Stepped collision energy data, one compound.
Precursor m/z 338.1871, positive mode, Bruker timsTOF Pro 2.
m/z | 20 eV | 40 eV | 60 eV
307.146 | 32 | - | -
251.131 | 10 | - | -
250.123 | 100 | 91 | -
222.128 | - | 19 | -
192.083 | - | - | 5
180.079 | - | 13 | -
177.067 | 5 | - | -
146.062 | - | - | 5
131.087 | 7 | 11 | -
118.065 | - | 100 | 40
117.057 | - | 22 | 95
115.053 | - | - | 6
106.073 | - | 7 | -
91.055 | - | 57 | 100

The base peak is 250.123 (C17H16NO+) when the collision energy is low and 91.055 (C7H7+) when it is high.
{"adduct": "[M+H]+", "fragments": "307.146 C19H19N2O2+, 250.123 C17H16NO+, 222.128 C16H16N+, 131.087 C10H11+, 118.065 C8H8N+, 117.057 C8H7N+, 91.055 C7H7+", "formula": "C20H23N3O2", "smiles": "CNC(=O)CNC(=O)c1cccc(NC2CC(c3ccccc3)C2)c1"}
